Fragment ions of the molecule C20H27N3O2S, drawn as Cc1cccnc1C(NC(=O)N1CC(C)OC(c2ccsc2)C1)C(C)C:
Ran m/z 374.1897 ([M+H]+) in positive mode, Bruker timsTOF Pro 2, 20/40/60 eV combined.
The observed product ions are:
peak 106.065 I=8 C7H8N+
peak 107.073 I=9 C7H9N+
peak 118.065 I=6
peak 132.081 I=3 C9H10N+
peak 133.089 I=4 C9H11N+
peak 148.112 I=86 C10H14N+
peak 191.119 I=100 C11H15N2O+
peak 374.190 I=3 C20H28N3O2S+
